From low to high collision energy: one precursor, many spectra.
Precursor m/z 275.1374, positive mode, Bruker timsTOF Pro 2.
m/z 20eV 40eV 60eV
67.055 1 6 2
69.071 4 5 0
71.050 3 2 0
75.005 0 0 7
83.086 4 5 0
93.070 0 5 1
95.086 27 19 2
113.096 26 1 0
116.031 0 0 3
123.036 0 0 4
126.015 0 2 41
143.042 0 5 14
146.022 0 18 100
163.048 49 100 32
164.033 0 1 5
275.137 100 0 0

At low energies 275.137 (C13H18F3N2O+) dominates the spectrum; 146.022 (C6H3F3N+) does so at high energies.
{"adduct": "[M+H]+", "fragments": "163.048 C6H6F3N2+; 146.022 C6H3F3N+; 126.015 C6H2F2N+; 113.096 C7H13O+; 95.086 C7H11+", "formula": "C13H17F3N2O", "smiles": "CC(Nc1ccc(C(F)(F)F)cn1)C1CCOCC1"}
